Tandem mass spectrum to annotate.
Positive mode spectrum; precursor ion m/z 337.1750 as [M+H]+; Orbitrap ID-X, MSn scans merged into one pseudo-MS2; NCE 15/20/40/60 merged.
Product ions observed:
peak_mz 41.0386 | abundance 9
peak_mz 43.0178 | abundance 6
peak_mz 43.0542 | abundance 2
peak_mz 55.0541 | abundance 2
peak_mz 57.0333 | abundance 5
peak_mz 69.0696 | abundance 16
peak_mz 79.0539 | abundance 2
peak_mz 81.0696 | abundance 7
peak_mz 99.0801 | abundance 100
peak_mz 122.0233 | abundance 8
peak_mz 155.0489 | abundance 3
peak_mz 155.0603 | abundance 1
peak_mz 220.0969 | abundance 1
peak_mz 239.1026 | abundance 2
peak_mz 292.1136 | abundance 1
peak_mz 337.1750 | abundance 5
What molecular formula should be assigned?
C17H24N2O5
Structural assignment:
COC(=O)CCCNC(=O)c1ccc(OCC2CCOCC2)nc1
